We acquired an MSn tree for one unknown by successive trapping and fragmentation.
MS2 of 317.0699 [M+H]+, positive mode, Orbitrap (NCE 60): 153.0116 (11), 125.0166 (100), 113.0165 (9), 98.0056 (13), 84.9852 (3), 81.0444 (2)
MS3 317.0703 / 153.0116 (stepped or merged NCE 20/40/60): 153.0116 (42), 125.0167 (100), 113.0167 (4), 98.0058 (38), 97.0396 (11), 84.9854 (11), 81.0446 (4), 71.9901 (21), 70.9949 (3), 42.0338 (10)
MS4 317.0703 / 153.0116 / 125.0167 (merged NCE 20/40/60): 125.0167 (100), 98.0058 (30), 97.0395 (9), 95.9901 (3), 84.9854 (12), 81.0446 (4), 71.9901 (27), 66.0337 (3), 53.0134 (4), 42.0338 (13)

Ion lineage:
C14H13N4O3S+, minus C8H8N2O2 gives C6H5N2OS+, minus CO gives C5H5N2S+
Q: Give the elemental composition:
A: C14H12N4O3S
Q: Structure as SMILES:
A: O=C(CSc1ncccn1)NN=Cc1ccc2c(c1)OCO2
Q: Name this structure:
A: N'-(1,3-benzodioxol-5-ylmethylene)-2-(2-pyrimidinylsulfanyl)acetohydrazide
